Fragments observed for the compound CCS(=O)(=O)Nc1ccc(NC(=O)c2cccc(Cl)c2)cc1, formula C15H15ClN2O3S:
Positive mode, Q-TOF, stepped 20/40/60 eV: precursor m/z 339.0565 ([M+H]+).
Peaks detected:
75.023 42 C6H3+
111.000 445 C6H4Cl+
138.995 999 C7H4ClO+
245.048 260 C13H10ClN2O+
339.056 210 C15H16ClN2O3S+
Collision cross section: 185.7
